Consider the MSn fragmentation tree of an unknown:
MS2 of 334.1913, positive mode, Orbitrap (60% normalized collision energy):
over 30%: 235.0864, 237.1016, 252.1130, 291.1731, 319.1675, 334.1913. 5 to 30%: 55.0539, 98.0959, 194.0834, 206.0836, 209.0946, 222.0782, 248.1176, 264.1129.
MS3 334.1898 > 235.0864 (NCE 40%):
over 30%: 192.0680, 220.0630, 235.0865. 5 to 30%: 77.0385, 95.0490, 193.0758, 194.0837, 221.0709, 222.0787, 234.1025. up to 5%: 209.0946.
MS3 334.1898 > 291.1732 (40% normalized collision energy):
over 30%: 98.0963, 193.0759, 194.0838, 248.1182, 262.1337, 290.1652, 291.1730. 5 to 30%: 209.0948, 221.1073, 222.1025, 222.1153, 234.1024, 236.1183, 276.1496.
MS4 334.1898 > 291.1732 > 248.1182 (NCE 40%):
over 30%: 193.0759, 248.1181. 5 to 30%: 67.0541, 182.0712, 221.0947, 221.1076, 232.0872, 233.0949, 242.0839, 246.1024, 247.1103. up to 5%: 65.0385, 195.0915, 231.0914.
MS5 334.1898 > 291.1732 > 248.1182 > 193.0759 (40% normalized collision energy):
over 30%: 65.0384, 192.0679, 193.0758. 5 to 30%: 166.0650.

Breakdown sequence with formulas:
C21H24N3O+ -(C6H13N)-> C15H11N2O+
Question: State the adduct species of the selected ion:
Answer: [M+H]+
Question: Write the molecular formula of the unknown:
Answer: C21H23N3O
Question: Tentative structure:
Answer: c1cc(-c2nc(N3CCCC(C)C3)c3ccccc3n2)ccc1OC
